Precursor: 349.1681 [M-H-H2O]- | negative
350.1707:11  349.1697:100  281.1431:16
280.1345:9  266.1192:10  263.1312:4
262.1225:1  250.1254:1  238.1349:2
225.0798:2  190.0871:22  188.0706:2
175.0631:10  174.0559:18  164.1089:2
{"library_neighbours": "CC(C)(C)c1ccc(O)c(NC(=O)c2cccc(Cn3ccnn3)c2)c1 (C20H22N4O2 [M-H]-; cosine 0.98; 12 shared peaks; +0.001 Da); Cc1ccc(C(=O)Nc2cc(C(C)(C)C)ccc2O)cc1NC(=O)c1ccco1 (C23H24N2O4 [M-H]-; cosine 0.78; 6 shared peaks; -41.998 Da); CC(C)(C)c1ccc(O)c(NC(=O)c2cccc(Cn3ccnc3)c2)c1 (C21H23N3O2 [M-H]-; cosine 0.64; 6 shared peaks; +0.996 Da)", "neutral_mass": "368.1867", "formula": "C19H29ClN2O3", "fragments": "281.1431 C15H22ClN2O-, 263.1312 C15H20ClN2-, 190.0871 C11H12NO2-, 174.0559 C10H8NO2-", "smiles": "CCOc1ccc(Cl)cc1CCNC(=O)N1CCCC(C)(OC)CC1", "instrument": "Bruker timsTOF Pro 2", "collision_energy": "20/40/60 eV combined", "ccs": "197.7"}
